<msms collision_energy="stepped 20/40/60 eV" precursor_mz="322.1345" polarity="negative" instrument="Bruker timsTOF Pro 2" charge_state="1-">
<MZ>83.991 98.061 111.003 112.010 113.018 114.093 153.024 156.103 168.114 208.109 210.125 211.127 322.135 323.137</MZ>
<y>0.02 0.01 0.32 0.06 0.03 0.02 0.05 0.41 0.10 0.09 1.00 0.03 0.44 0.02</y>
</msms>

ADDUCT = [M-H]-
FORMULA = C14H21N5O2S
FRAGMENTS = 156.103 C8H14NO2-, 153.024 C5H5N4S-
RDBE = 7
SMILES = c12nc(C)cn1nc(NCCC(=O)N1CC(C)OC(C)C1)s2
